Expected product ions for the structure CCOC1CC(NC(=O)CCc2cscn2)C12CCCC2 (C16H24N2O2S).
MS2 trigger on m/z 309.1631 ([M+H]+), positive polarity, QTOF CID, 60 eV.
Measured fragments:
> 30 %	112.0224 [C5H6NS+]	85.0109
5–30 %	140.0171 [C6H6NOS+]	98.0066 [C4H4NS+]	79.0545 [C6H7+]	77.0388 [C6H5+]	70.9955
≤ 5 %	91.0550 [C7H7+]	81.0704 [C6H9+]
Ion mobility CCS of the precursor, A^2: 178.0
